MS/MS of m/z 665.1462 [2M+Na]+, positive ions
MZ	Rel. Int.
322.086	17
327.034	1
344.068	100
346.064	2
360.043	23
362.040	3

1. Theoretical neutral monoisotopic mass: 321.0783
2. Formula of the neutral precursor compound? C14H15N3O4S
3. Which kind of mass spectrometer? Bruker timsTOF Pro 2
4. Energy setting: 20 eV
5. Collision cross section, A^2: 239.0
